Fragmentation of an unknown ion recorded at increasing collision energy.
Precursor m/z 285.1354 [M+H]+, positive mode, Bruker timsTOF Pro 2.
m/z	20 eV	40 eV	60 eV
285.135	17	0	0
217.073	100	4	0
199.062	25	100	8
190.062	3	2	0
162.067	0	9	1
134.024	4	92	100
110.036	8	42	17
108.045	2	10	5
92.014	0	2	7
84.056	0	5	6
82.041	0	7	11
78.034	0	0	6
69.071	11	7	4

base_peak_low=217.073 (C10H9N4O2+); base_peak_high=134.024 (C7H4NO2+)
{"fragments": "217.073 C10H9N4O2+; 199.062 C10H7N4O+; 134.024 C7H4NO2+; 110.036 C4H4N3O+; 108.045 C6H6NO+; 82.041 C3H4N3+; 69.071 C5H9+", "formula": "C15H16N4O2", "smiles": "Cc1oc(C#N)cc1C(=O)Nc1ccnn1C(C)C1CC1"}
